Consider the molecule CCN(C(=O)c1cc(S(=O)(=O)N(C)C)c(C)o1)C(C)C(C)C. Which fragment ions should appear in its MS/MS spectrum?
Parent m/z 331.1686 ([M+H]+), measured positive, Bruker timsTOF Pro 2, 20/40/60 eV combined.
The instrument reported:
peakList <- data.frame(peak_mz = c(98.0611, 140.0715, 144.9961, 168.0665, 172.9912, 216.0334, 261.0916, 331.1690),
  y = c(27, 30, 23, 135, 70, 257, 999, 465),
  ann = c("C5H8NO+", NA, "C5H5O3S+", NA, "C6H5O4S+", "C8H10NO4S+", "C10H17N2O4S+", "C15H27N2O4S+"))
Ion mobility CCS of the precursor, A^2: 179.6
